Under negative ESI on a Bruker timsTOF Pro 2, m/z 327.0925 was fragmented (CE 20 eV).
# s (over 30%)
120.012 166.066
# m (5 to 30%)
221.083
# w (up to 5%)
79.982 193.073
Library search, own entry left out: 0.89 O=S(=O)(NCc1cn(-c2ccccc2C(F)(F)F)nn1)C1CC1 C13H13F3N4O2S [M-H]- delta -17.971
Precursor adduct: [M-H]-
Q: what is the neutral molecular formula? C16H16N4O2S
Key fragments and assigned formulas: 221.083 C13H9N4-, 120.012 C3H6NO2S-
Anyone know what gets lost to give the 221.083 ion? C3H6O2S
Annotation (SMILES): O=S(=O)(NCc1cn(-c2cccc3ccccc23)nn1)C1CC1
Name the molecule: N-{[1-(naphthalen-1-yl)-1H-1,2,3-triazol-4-yl]methyl}cyclopropanesulfonamide
